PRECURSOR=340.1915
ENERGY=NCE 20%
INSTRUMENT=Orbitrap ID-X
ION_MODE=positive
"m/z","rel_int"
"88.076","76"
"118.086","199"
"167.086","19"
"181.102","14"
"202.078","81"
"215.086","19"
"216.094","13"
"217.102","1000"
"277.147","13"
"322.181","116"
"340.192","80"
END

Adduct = [M+H]+
Candidate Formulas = C16H28F3NOS (-0.4 ppm), C18H26FNO4 (-1.1 ppm), C21H25NO3 (+2.3 ppm); 16 CHNOPSFCl formulas within 5 ppm
Formula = C21H25NO3
Fragments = 322.181 C21H24NO2+, 217.102 C17H13+, 118.086 C5H12NO2+
Smiles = OCCN(CC#CCC(O)(c1ccccc1)c1ccccc1)CCO
